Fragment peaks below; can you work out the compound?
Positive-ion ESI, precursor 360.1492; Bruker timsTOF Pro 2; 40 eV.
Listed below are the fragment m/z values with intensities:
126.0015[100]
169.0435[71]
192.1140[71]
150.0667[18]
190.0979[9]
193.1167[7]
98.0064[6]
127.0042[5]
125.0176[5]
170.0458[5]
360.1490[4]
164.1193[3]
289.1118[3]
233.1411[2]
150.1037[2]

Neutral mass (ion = [M+H]+): 360.1492 - 1.0073 = 359.1419 Da.
Tolerance 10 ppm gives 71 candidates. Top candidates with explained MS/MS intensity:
C17H21N5O2S +0.9 ppm, 98%
C14H22FN5O3S -2.3 ppm, 98%
C15H26N3O3PS -3.7 ppm, 100%
C13H21N5O7 -6.1 ppm, 99%
Coverage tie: C17H21N5O2S and C15H26N3O3PS. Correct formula C17H21N5O2S, mass error +0.9 ppm, RDBE 10.
Peak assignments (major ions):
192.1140 C10H14N3O+, loss of C7H8N2OS
190.0979 C10H12N3O+, loss of C7H10N2OS
169.0435 C7H9N2OS+, loss of C10H13N3O
150.0667 C7H8N3O+, loss of C10H14N2OS
126.0015 C5H4NOS+, loss of C12H18N4O
Product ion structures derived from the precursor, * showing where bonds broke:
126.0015 *C(=O)c1scnc1C
These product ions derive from Cc1ncsc1C(=O)N1CCOC(c2ccnc(N3CCCC3)n2)C1, molecular formula C17H21N5O2S.
Configuration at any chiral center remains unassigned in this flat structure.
